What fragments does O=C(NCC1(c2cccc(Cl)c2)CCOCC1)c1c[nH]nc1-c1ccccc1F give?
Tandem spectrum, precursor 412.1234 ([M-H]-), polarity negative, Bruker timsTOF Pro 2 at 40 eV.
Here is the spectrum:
160.0330   2
161.0520   100 [C9H6FN2-]
168.0321   5
196.0513   35 [C11H6N3O-]
197.0592   97 [C13H9O2-]
216.0569   7
392.1180   24 [C22H19ClN3O2-]
412.1253   43 [C22H20ClFN3O2-]
CCS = 196.9
